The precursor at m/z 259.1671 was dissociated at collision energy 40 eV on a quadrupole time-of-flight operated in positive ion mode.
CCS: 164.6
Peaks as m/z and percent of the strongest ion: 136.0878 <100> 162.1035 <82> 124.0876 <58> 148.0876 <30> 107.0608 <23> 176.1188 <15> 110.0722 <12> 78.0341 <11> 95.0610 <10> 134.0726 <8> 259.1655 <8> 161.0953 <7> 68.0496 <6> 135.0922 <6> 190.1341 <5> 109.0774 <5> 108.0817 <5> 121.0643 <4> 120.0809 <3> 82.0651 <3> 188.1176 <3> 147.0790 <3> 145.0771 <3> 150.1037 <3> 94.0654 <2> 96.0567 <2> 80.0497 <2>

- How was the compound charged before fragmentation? [M+H]+
- What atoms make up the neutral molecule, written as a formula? C13H18N6
- What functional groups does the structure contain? aniline nitrogen, pyrimidine
- In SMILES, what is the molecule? Cc1cc(C)nc(NC2CCc3nc(C)nn3C2)n1
- Which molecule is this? 4,6-dimethyl-N-{2-methyl-5H,6H,7H,8H-[1,2,4]triazolo[1,5-a]pyridin-6-yl}pyrimidin-2-amine
